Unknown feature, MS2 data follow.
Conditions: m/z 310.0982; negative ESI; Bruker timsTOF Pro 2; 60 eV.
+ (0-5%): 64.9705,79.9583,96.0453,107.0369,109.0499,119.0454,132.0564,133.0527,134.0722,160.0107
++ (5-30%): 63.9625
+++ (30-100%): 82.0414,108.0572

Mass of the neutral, [M-H]- basis: 310.0982 + 1.0073 = 311.1055 Da
Taking C12H17N5O3S from the 42 candidates at 10 ppm (+0.9 ppm error, RDBE 7).
Interpreting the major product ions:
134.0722 C7H8N3-, loss of C5H8N2O3S
108.0572 C5H6N3-, loss of C7H10N2O3S
96.0453 C5H6NO-, loss of C7H10N4O2S
82.0414 C3H4N3-, loss of C9H12N2O3S
63.9625 O2S-, loss of C12H16N5O
Observed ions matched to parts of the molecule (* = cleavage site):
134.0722 *C1CCCn2nc(C)nc21
108.0572 *CCn1nc(C)nc1*
96.0453 *c1c(C)noc1C
82.0414 *c1nc(C)nn1*
Identified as 3,5-dimethyl-N-{2-methyl-5H,6H,7H,8H-[1,2,4]triazolo[1,5-a]pyridin-8-yl}-1,2-oxazole-4-sulfonamide (C12H17N5O3S); SMILES: O=S(=O)(NC1CCCn2nc(C)nc21)c1c(C)noc1C
